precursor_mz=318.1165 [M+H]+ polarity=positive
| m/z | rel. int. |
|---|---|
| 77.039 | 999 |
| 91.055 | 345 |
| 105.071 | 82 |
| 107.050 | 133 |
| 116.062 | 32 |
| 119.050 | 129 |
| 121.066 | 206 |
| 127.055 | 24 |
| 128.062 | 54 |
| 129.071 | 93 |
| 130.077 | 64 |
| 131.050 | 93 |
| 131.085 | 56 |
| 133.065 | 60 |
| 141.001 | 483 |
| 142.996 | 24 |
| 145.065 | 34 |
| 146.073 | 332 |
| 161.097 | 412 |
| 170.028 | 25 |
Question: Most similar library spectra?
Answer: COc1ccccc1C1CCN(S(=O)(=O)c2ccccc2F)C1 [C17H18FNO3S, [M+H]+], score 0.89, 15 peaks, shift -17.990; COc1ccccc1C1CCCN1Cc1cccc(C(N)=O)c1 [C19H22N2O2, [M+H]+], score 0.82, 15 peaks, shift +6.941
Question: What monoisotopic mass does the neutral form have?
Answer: 317.1086
Question: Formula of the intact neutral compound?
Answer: C17H19NO3S
Question: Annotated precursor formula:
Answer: C17H20NO3S+
Question: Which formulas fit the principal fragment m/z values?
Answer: 161.097 C11H13O+, 146.073 C10H10O+, 141.001 C6H5O2S+, 91.055 C7H7+, 77.039 C6H5+
Question: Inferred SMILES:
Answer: COc1ccccc1C1CCN(S(=O)(=O)c2ccccc2)C1
Question: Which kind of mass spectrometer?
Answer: Bruker timsTOF Pro 2
Question: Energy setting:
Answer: 40 eV
Question: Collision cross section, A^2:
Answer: 165.7
